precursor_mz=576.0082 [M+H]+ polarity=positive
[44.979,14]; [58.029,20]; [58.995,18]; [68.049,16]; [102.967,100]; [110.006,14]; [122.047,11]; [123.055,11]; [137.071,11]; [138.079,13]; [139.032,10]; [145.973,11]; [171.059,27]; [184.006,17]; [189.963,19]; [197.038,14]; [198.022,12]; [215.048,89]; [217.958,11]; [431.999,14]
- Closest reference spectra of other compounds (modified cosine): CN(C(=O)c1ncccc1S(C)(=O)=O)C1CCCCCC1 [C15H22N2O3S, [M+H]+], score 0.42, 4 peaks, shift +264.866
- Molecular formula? C17H17N7O8S4
- Annotate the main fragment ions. 215.048 C8H11N2O3S+, 197.038 C8H9N2O2S+, 189.963 C5H4NO3S2+, 184.006 C7H6NO3S+, 110.006 C5H4NS+, 102.967 C3H3S2+, 58.995 C2H3S+, 58.029 C2H4NO+
- Any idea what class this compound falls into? Lactams / Beta lactams
- Name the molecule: cefotetan
- Deduced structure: COC1(NC(=O)C2SC(=C(C(N)=O)C(=O)O)S2)C(=O)N2C(C(=O)O)=C(CSc3nnnn3C)CSC21
- MS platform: Orbitrap ID-X, MSn scans merged into one pseudo-MS2
- Which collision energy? NCE 15/20/40/60 merged
